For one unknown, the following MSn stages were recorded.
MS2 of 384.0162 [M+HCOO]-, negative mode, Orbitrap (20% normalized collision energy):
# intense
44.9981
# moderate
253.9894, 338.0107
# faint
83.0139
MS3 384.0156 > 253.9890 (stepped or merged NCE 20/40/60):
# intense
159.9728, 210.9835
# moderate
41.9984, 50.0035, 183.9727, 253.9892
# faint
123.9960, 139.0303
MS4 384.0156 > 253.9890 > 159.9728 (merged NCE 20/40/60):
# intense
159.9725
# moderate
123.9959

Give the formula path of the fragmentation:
C15H12Cl2N3O5- -(C5H6O4)-> C10H6Cl2N3O-
Give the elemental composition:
C14H11Cl2N3O3
Give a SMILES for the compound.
O=C1CC(NC(=O)c2cn(-c3ccc(Cl)c(Cl)c3)cn2)CO1
